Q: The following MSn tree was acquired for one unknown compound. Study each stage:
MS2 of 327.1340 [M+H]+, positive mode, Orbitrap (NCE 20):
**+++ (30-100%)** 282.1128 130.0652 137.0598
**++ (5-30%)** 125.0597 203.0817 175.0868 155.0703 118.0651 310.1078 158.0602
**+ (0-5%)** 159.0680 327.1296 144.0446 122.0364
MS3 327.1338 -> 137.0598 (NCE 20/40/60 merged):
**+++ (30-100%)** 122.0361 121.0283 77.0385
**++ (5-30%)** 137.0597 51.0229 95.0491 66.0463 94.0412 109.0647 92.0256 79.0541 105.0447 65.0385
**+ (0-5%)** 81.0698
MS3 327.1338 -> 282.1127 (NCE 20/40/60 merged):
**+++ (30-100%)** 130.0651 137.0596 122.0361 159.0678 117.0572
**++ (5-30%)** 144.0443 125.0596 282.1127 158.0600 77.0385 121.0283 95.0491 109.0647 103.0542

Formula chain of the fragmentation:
C18H19N2O4+ -(C10H10N2O2)-> C8H9O2+
C18H19N2O4+ -(CH3NO)-> C17H16NO3+
Molecular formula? C18H18N2O4
Can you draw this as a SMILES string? COc1ccccc1OCC(=O)N1c2ccccc2CC1C(N)=O
